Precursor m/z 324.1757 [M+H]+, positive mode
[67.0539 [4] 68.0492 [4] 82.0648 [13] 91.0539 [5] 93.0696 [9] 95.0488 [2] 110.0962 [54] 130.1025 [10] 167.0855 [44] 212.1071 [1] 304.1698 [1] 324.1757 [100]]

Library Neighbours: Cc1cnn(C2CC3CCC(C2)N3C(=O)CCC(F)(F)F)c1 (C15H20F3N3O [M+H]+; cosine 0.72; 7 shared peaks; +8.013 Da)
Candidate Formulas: C21H22FNO (-0.4 ppm), C13H26FN3O3S (+1.6 ppm), C12H25N3O7 (-2.6 ppm), C9H25N9S2 (+3.1 ppm); 14 CHNOPSFCl formulas within 5 ppm
Formula: C21H22FNO
Smiles: O=C(Cc1ccc(-c2ccccc2)cc1)N1C2CCC1CC(F)C2
Instrument: Orbitrap ID-X
Collision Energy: merged NCE 20/45/60
